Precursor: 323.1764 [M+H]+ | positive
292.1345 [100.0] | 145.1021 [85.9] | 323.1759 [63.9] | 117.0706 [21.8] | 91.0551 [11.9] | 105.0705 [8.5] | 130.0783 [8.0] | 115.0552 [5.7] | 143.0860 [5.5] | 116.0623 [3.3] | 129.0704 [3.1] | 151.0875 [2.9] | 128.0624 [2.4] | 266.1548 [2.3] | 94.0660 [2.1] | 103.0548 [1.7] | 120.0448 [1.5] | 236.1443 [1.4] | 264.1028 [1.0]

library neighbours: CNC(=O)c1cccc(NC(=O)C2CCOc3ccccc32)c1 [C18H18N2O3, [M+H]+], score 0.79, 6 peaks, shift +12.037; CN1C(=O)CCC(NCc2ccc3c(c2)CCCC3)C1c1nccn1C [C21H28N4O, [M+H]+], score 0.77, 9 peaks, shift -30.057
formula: C20H22N2O2
smiles: CNC(=O)c1cccc(NC(=O)C2(C)CCCc3ccccc32)c1
instrument: Bruker timsTOF Pro 2
collision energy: 20/40/60 eV combined
ccs: 186.7
